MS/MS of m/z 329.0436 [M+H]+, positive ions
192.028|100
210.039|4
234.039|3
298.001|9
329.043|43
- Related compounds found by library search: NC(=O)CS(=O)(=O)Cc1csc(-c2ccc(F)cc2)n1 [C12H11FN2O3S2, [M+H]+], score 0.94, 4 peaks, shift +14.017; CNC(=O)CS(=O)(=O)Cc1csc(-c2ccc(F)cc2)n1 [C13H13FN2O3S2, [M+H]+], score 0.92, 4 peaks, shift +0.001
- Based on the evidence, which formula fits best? C13H13FN2O3S2
- Equivalents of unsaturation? 8
- Resolved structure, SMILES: CNC(=O)CS(=O)(=O)Cc1csc(-c2ccccc2F)n1
- Instrument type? Bruker timsTOF Pro 2
- Energy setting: 20 eV
